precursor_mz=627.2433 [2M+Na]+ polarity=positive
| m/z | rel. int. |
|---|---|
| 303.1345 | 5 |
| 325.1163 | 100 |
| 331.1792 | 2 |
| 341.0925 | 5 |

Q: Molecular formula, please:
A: C16H18N2O4
Q: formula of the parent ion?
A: C32H36N4NaO8+
Q: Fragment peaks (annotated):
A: 325.1163 C16H18N2NaO4+
Q: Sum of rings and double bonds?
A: 9
Q: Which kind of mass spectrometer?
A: Bruker timsTOF Pro 2
Q: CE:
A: 40 eV
Q: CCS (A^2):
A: 236.6
